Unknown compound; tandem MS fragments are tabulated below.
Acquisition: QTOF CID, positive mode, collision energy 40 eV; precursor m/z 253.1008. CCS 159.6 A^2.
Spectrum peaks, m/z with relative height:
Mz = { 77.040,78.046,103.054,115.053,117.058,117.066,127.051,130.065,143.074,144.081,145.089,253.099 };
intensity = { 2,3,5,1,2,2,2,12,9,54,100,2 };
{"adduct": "[M+H-CH3OH]+", "neutral_mass": "284.1195", "precursor_ion": "C12H17N2O2S+", "formula": "C13H20N2O3S", "rdbe": "5", "smiles": "COCCN1CCc2ccc(S(=O)(=O)N(C)C)cc21"}
